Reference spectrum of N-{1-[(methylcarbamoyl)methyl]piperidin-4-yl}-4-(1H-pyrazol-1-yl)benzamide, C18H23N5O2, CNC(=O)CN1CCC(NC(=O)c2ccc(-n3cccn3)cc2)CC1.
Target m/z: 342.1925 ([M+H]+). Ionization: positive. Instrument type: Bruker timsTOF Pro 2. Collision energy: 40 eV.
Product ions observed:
84.0810/2 C5H10N+, 96.0810/9 C6H10N+, 101.0714/2 C4H9N2O+, 116.0498/3 C8H6N+, 143.0609/9 C9H7N2+, 171.0562/100 C10H7N2O+, 240.1135/7 C14H14N3O+
CCS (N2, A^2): 189.9
